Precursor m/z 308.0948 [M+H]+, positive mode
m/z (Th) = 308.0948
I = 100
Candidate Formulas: C18H14ClN3 (-0.3 ppm), C15H15ClFN3O (-4.1 ppm), C6H16F3N7S2 (+4.7 ppm); 25 CHNOPSFCl formulas within 5 ppm
Formula: C18H14ClN3
Precursor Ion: C18H15ClN3+
Instrument: Orbitrap ID-X
Collision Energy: NCE 20
